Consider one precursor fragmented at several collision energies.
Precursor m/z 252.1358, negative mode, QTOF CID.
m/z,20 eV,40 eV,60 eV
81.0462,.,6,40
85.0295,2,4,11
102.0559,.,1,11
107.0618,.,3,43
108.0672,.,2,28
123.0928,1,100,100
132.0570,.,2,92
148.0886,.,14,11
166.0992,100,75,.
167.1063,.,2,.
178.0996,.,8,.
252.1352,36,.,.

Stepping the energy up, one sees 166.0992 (C8H12N3O-) lose its lead to 123.0928 (C7H11N2-).
1. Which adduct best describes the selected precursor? [M-H]-
2. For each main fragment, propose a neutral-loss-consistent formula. 166.0992 C8H12N3O-, 148.0886 C8H10N3-, 132.0570 C7H6N3-, 123.0928 C7H11N2-, 107.0618 C6H7N2-, 102.0559 C4H8NO2-, 85.0295 C4H5O2-
3. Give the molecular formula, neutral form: C12H19N3O3
4. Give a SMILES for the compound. CC(CNC(=O)c1cc(C(C)(C)C)n[nH]1)C(=O)O
